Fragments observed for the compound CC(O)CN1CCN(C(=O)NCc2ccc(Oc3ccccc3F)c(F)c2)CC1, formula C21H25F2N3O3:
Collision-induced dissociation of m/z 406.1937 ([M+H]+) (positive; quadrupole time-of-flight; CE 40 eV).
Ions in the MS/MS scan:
72.082 2
84.069 3
84.081 2
98.097 8
127.123 22
145.134 100
219.062 15
Ion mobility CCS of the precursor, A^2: 189.8
